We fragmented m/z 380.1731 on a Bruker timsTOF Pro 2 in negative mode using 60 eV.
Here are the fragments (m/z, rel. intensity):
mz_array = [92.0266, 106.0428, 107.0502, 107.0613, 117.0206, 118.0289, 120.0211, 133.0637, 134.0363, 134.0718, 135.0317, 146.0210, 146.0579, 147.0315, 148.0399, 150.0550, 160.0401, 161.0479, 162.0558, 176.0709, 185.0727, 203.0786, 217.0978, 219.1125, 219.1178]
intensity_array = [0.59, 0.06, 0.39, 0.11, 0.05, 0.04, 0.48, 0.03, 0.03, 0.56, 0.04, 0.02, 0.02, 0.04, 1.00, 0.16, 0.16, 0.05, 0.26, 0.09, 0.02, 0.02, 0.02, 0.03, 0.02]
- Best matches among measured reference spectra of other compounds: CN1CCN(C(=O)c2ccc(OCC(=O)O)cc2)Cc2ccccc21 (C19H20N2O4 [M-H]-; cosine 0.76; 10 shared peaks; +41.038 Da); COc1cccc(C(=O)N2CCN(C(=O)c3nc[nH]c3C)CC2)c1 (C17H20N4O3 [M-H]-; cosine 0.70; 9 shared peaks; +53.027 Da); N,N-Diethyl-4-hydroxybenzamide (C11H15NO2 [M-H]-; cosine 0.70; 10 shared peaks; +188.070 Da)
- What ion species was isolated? [M-H]-
- How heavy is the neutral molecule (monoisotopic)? 381.1801
- Suggest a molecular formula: C20H23N5O3
- Precursor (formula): C20H22N5O3-
- What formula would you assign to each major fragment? 148.0399 C8H6NO2-; 134.0718 C7H8N3-; 120.0211 C5H2N3O-; 107.0502 C7H7O-; 92.0266 C4H2N3-
- What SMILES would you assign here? O=C(c1ccc(OC)cc1)N1CCN(C(=O)Nc2cnc(C3CC3)nc2)CC1
